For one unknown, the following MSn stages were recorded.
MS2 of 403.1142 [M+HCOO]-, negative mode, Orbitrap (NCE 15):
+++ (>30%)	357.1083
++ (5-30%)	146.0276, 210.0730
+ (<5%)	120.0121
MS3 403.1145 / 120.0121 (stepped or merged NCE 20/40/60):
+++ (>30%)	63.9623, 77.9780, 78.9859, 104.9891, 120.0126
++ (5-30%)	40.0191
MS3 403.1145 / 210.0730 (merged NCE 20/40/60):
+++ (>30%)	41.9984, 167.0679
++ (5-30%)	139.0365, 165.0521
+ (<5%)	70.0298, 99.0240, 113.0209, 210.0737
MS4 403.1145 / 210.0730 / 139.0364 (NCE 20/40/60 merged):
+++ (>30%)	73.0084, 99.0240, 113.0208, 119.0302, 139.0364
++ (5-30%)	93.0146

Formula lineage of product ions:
C17H21F2N2O5S-, minus C14H15F2NO3 gives C3H6NO2S-
Question: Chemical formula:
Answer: C16H20F2N2O3S
Question: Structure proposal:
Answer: CC1(c2ccc(F)c(F)c2)CC1C(=O)NC1CC(NS(C)(=O)=O)C1
